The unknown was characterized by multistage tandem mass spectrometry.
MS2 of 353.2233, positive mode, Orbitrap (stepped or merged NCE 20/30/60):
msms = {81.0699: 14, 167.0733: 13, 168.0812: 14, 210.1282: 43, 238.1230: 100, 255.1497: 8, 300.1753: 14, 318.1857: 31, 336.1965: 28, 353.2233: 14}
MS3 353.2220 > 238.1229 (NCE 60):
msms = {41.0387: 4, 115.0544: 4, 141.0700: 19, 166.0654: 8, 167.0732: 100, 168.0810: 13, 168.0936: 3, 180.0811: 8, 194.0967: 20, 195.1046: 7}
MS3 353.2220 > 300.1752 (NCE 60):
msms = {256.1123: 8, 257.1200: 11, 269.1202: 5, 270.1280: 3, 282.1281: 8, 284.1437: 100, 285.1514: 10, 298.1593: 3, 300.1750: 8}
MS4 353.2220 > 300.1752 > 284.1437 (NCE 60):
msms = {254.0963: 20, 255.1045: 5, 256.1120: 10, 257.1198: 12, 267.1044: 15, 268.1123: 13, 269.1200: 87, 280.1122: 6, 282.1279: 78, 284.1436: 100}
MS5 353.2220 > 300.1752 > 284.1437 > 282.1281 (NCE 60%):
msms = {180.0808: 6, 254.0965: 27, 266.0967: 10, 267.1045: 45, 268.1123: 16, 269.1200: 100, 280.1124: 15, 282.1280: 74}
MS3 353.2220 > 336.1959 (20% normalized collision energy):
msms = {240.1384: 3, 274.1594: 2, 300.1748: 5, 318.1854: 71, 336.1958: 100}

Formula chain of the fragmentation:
C22H29N2O2+ -(C6H13NO)-> C16H16NO+
C22H29N2O2+ -(H7NO2)-> C22H22N+ -(CH4)-> C21H18N+ -(H2)-> C21H16N+
C22H29N2O2+ -(H3N)-> C22H26NO2+
1. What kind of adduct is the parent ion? [M+H]+
2. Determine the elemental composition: C22H28N2O2
3. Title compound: Grp94 Inhibitor-1
4. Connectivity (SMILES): CC(C)c1ccc(-c2ccc(NC3CCC(O)CC3)c(C(N)=O)c2)cc1
